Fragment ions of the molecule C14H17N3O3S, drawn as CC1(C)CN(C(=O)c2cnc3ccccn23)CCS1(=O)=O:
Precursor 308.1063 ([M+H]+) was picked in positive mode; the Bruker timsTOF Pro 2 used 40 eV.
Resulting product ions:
m/z;relative abundance (%);ion
119.0606;53;C7H7N2+
132.0686;68;
145.0402;29;C8H5N2O+
147.0556;33;C8H7N2O+
188.0824;49;C10H10N3O+
200.0821;31;C11H10N3O+
244.1444;39;C14H18N3O+
308.1070;100;C14H18N3O3S+
Ion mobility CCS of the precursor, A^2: 170.6
